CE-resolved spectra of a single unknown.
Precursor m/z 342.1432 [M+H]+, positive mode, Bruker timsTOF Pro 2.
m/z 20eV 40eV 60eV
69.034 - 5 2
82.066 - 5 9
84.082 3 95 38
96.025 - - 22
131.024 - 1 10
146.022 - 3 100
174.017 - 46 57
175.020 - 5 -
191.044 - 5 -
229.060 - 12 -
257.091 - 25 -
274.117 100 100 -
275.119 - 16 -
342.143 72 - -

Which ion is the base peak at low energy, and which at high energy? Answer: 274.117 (C12H15F3N3O+) and 146.022 (C6H3F3N+), respectively.
Write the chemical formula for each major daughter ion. 274.117 C12H15F3N3O+; 257.091 C12H12F3N2O+; 229.060 C10H8F3N2O+; 174.017 C7H3F3NO+; 146.022 C6H3F3N+; 131.024 C7H3N2O+; 84.082 C5H10N+
Which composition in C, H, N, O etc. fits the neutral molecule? C16H18F3N3O2
Compound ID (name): N-(1-cyclopropanecarbonylpiperidin-4-yl)-2-(trifluoromethyl)pyridine-3-carboxamide
Propose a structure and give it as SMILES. O=C(NC1CCN(C(=O)C2CC2)CC1)c1cccnc1C(F)(F)F
